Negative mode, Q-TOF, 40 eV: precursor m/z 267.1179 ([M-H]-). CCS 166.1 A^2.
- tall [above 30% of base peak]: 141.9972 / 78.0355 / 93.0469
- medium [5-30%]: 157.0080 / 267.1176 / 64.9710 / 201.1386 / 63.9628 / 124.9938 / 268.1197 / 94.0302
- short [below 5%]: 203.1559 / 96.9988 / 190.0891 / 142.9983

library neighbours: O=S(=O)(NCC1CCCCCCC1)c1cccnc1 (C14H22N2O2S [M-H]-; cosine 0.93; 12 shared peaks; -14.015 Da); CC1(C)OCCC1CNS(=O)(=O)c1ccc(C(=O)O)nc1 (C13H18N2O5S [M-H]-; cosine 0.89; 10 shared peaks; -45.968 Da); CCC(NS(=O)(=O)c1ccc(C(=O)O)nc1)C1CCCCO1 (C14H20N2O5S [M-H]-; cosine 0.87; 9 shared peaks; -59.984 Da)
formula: C13H20N2O2S
fragments: 157.0080 C5H5N2O2S-, 141.9972 C5H4NO2S-, 78.0355 C5H4N-
smiles: O=S(=O)(NCCCC1CCCC1)c1cccnc1
